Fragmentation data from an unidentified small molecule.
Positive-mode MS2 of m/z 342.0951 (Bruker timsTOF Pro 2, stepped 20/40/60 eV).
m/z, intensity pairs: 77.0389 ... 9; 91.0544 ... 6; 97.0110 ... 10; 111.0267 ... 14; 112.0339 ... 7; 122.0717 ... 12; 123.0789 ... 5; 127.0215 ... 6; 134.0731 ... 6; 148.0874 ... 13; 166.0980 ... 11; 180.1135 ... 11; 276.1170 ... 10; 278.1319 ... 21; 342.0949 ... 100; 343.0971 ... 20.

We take [M+H]+, so the intact neutral weighs 342.0951 - 1.0073 = 341.0878 Da.
Only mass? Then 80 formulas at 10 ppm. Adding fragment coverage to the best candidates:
C9H14F3N7O2S -1.0 ppm, 88%
C12H24NO4PS2 -1.8 ppm, 84%
C10H18F2N5O2PS -2.5 ppm, 88%
C14H19N3O3S2 +3.0 ppm, 88%
Result: C14H19N3O3S2 (+3.0 ppm, RDBE 7). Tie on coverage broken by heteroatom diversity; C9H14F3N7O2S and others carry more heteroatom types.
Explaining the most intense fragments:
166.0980 C8H12N3O+, loss of C6H8O2S2
148.0874 C8H10N3+, loss of C6H10O3S2
122.0717 C6H8N3+, loss of C8H12O3S2
111.0267 C6H7S+, loss of C8H13N3O3S
97.0110 C5H5S+, loss of C9H15N3O3S
Best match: N(c1cc(C2CCOCC2)[nH]n1)S(=O)(=O)c1cc(C)c(C)s1 [C14H19N3O3S2]
